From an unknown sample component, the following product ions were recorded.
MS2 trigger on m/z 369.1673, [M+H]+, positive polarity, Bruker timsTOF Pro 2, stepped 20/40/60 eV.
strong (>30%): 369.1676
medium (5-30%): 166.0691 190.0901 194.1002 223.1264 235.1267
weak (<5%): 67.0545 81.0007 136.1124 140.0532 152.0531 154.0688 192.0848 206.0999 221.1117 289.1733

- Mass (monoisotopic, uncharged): 368.1592
- Product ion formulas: 235.1267 C13H19N2S+, 223.1264 C12H19N2S+, 194.1002 C11H16NS+, 190.0901 C8H16NO2S+, 166.0691 C9H12NS+
- m/z 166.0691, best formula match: C9H12NS+
- Molecular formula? C18H28N2O2S2
- Identify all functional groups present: sulfone, tertiary amine, piperidine, thiazole
- Any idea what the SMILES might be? CS(=O)(=O)CC1(CN2CCCC(c3nc4c(s3)CCCC4)C2)CC1
